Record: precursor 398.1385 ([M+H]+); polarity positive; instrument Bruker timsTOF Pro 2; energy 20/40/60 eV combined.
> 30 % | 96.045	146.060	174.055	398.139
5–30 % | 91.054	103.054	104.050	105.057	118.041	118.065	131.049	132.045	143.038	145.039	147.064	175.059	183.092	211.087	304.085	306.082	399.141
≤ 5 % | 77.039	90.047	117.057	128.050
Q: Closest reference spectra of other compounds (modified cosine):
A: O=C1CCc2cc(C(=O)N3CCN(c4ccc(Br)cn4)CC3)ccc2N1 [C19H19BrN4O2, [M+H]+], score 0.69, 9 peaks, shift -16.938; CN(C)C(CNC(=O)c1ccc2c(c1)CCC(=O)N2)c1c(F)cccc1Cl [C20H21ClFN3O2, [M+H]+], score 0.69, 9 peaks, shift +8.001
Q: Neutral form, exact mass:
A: 397.1306
Q: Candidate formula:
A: C20H20ClN5O2
Q: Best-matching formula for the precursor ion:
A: C20H21ClN5O2+
Q: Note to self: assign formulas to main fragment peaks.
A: 183.092 C12H11N2+, 174.055 C10H8NO2+, 146.060 C9H8NO+
Q: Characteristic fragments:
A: 91.054 = benzyl/tropylium
Q: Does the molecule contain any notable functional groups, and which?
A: amide, benzene ring, pyridine, pyrazole, aryl chloride
Q: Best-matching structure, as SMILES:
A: c1cc(NC(=O)c2ccc(CNC(=O)Cn3nc(C)c(Cl)c3C)cc2)ccn1
